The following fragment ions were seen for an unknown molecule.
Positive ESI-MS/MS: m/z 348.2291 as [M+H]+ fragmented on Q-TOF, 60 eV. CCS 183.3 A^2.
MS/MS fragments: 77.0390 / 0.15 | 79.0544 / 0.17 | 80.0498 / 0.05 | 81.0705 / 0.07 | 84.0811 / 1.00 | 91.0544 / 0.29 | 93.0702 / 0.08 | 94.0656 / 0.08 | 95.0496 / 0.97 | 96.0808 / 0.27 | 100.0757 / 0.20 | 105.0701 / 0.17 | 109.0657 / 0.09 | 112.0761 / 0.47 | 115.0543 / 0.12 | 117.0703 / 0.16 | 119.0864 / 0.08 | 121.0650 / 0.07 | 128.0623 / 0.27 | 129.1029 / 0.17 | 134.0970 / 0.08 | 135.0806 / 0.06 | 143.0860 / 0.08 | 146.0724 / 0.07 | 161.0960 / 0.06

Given [M+H]+, one obtains M = 348.2291 - 1.0073 = 347.2218 Da.
Only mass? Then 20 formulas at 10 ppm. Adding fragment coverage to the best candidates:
C19H29N3O3 +2.7 ppm, 100%
C13H30N7O2P +5.7 ppm, 92%
C12H26FN9O2 +7.1 ppm, 92%
C14H27F2N7O -7.8 ppm, 92%
C24H29NO -8.9 ppm, 97%
C24H29NO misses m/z 129.1029; C19H29N3O3 gets it as C6H13N2O+.
The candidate C19H29N3O3 wins on explained fragment intensity; error +2.7 ppm, RDBE 7.
Main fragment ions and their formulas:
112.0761 C6H10NO+, loss of C13H20N2O2
96.0808 C6H10N+, loss of C13H20N2O3
95.0496 C6H7O+, loss of C13H23N3O2
91.0544 C7H7+, loss of C12H23N3O3
84.0811 C5H10N+, loss of C14H20N2O3; tetrahydropyridinium (piperidine type)
Possible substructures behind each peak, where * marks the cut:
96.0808 *C1CCCCCN1*
95.0496 *C(*)c1ccc(C)o1
84.0811 *C1CCCN(*)C1
Identified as 1-{2-[2-(5-methylfuran-2-yl)azepan-1-yl]acetyl}piperidine-3-carboxamide (C19H29N3O3); SMILES: Cc1ccc(C2CCCCCN2CC(=O)N2CCCC(C(N)=O)C2)o1
